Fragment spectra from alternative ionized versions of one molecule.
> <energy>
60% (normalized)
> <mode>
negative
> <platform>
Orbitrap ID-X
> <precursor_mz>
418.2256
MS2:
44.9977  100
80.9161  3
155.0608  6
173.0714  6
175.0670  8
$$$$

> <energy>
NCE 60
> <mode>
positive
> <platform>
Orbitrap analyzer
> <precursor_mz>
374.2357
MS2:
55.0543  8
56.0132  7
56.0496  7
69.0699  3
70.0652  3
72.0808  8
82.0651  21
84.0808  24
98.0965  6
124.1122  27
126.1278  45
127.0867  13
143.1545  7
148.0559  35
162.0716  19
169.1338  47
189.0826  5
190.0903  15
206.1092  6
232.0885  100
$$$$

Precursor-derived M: 373.2274 from 418.2256 as [M+HCOO]-, 373.2284 from 374.2357 as [M+H]+.
FORMULA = C20H28FN5O
FRAGMENTS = from the [M+HCOO]- precursor, 175.0670 C10H8FN2-, 173.0714 C10H9N2O-, 155.0608 C10H7N2-
SMILES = CCCN1CCC(CNC(=O)NCc2ccc(-n3ccnc3C)c(F)c2)C1
